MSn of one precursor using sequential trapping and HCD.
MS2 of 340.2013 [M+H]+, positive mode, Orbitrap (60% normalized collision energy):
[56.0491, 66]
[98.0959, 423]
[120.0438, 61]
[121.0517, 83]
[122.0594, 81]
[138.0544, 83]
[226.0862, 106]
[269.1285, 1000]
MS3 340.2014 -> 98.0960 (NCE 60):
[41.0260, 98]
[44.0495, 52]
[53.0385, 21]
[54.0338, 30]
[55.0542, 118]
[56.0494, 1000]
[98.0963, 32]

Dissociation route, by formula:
C20H26N3O2+ -(C14H14N2O2)-> C6H12N+
1. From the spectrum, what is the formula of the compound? C20H25N3O2
2. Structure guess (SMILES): CCc1ccc(NC(=O)c2ccc(=O)n(CCN3CCCC3)c2)cc1
3. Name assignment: N-(4-ETHYLPHENYL)-6-OXO-1-[2-(PYRROLIDIN-1-YL)ETHYL]-1,6-DIHYDROPYRIDINE-3-CARBOXAMIDE
